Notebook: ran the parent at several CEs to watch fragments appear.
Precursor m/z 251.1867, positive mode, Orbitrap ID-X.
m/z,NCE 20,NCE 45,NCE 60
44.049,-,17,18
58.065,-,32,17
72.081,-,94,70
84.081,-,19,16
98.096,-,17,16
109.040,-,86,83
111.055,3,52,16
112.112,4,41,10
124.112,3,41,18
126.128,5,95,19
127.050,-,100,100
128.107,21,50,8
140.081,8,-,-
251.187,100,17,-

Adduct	[M+H]+
Fragments	128.107 C7H14NO+, 126.128 C8H16N+, 124.112 C8H14N+, 112.112 C7H14N+, 111.055 C5H7N2O+, 109.040 C5H5N2O+, 98.096 C6H12N+, 84.081 C5H10N+
Formula	C13H22N4O
Smiles	CCN1CCCC(CNC(=O)c2ccn(C)n2)C1
